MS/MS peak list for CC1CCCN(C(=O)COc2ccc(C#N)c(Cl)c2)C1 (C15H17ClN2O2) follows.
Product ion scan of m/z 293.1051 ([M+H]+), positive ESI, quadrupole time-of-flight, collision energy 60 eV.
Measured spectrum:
164.0016  5%; 135.9956  7%; 126.0920  46%; 112.0760  4%; 102.0340  3%; 100.0188  6%; 98.0973  14%; 98.0592  3%; 84.0812  100%; 70.0658  5%
